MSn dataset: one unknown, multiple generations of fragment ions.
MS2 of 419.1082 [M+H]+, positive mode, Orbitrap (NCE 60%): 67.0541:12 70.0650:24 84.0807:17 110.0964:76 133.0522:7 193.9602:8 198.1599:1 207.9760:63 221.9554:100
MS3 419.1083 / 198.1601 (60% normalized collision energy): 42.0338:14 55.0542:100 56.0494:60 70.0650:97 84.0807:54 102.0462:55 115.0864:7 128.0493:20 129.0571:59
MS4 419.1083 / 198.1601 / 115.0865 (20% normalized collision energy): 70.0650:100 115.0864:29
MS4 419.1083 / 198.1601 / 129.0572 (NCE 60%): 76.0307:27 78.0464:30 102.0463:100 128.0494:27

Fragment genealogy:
C19H24BrN4O2+, minus C9H4BrNO gives C10H20N3O+, minus C5H9N gives C5H11N2O+
formula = C19H23BrN4O2
smiles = NC(=O)C1CCCN1C1CCN(C(=O)c2cc3c(Br)cccc3[nH]2)CC1
